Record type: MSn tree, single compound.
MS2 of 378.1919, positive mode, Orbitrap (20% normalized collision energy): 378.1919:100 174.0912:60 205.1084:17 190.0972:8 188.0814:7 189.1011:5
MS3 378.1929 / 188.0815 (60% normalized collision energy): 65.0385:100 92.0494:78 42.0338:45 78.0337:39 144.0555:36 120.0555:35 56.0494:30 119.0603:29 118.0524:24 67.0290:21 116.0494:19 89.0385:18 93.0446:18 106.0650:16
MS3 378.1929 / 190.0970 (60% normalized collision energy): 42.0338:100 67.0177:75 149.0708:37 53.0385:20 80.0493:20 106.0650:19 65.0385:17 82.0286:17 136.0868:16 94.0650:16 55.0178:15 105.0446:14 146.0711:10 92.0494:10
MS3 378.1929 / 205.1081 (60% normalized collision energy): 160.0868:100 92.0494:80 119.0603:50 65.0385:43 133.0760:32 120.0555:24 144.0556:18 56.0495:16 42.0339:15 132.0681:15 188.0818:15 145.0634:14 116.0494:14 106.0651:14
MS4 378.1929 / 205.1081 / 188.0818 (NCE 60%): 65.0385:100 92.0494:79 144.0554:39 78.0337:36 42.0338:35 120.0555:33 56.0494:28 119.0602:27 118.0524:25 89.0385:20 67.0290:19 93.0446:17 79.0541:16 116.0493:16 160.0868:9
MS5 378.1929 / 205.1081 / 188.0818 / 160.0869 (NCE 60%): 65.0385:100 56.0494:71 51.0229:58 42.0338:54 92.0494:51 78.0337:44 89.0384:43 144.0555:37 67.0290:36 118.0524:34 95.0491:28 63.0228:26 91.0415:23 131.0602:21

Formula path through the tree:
C21H24N5O2+, minus C11H14N2O gives C10H10N3O+
C21H24N5O2+, minus C11H12N2O gives C10H12N3O+
C21H24N5O2+, minus C11H11NO gives C10H13N4O+, minus H3N gives C10H10N3O+, minus CO gives C9H10N3+
Adduct	[M+H]+
Formula	C21H23N5O2
Smiles	Cc1nc2c(cc1C(=O)NC(C)c1ccc3c(c1)CCC(=O)N3)c(C)nn2C
